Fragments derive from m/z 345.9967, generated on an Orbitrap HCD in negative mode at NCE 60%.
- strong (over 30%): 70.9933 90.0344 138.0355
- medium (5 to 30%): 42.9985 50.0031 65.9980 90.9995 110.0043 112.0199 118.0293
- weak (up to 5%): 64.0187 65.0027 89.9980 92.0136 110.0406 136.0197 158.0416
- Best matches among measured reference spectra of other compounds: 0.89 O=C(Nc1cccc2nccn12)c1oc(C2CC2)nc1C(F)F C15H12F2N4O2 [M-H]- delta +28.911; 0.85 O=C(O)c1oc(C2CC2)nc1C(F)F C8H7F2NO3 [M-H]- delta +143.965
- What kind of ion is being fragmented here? [M-H]-
- From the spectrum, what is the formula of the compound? C13H9Cl2F2N3O2
- Which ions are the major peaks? 118.0293 C7H4NO-; 112.0199 C5H3FNO-; 110.0406 C6H5FN-; 110.0043 C5HFNO-; 90.0344 C6H4N-
- Structure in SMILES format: O=C(Nc1ncc(Cl)cc1Cl)c1oc(C2CC2)nc1C(F)F
